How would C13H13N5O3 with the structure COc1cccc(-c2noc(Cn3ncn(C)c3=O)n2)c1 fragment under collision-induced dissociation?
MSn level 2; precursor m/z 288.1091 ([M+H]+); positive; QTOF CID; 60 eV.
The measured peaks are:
INTENSE, > 30 %: m/z 112.051
MODERATE, 5–30 %: m/z 118.054 104.050 77.040 92.027 134.062 91.042 100.051
CCS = 164.2
